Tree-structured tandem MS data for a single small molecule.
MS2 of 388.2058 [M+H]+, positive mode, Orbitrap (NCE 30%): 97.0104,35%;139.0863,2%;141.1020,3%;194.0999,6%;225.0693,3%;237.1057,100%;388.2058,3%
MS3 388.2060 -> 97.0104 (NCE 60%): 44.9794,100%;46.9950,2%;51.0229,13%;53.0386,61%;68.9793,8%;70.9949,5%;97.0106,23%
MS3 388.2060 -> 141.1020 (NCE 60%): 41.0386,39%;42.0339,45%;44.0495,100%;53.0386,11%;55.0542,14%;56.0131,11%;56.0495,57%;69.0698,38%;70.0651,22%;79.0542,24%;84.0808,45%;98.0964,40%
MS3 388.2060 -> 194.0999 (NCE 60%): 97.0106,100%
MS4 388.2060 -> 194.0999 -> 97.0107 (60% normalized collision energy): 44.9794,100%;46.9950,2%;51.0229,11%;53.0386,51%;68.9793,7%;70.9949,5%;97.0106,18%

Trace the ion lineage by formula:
C21H30N3O2S+ -(C16H25N3O2)-> C5H5S+
C21H30N3O2S+ -(C14H17NOS)-> C7H13N2O+
C21H30N3O2S+ -(C10H14N2O2)-> C11H16NS+ -(C6H11N)-> C5H5S+
Q: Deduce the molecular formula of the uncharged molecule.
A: C21H29N3O2S
Q: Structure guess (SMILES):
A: c1cc(OC)ccc1CCNC(=O)NCC1CCN(Cc2ccsc2)CC1
